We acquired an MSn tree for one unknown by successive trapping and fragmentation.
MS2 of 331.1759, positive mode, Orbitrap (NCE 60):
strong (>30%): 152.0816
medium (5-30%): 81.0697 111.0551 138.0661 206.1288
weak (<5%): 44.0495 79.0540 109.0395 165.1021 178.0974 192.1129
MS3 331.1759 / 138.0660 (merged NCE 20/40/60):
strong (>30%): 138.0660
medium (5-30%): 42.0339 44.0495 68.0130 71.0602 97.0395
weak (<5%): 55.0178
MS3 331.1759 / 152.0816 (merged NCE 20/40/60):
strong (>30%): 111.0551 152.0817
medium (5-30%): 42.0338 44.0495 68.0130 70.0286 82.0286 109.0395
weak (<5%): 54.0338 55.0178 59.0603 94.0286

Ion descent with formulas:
C17H23N4O3+, minus C11H15NO2 gives C6H8N3O+
C17H23N4O3+, minus C10H13NO2 gives C7H10N3O+
{"adduct": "[M+H]+", "formula": "C17H22N4O3", "smiles": "COc1cc(N2CCCC(COc3cccc(OC)n3)C2)ncn1"}
